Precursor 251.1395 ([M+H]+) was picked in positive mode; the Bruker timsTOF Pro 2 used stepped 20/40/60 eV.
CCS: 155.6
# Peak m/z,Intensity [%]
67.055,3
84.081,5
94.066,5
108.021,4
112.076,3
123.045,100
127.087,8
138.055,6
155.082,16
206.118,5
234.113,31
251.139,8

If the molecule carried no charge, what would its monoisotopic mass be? 250.1317. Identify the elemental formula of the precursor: C13H19N2O3+. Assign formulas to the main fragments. 234.113 C13H16NO3+; 155.082 C7H11N2O2+; 138.055 C7H8NO2+; 127.087 C6H11N2O+; 123.045 C7H7O2+. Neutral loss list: H3N (ammonia) to 234.113. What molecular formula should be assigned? C13H18N2O3. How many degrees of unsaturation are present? 6. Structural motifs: amide, piperidine, furan. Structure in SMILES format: CCc1ccc(C(=O)N2CCCC(C(N)=O)C2)o1.
